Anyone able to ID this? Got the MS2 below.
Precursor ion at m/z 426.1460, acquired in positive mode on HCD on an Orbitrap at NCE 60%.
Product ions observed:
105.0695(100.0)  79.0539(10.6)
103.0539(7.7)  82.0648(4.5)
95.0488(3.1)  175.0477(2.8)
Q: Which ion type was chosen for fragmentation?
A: [M+H]+
Q: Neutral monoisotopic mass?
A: 425.1385
Q: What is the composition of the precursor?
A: C20H23F3N3O2S+
Q: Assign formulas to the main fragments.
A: 105.0695 C8H9+, 103.0539 C8H7+, 79.0539 C6H7+
Q: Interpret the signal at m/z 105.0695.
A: C8H9+
Q: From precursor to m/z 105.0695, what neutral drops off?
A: C12H14F3N3O2S
Q: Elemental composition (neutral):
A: C20H22F3N3O2S
Q: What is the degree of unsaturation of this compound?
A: 10
Q: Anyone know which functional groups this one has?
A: aniline nitrogen; sulfonamide; benzene ring; pyridine; pyrrolidine; trifluoromethyl
Q: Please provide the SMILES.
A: O=S(=O)(CCc1ccccc1)N1CCC2CN(c3ccc(C(F)(F)F)cn3)CC21
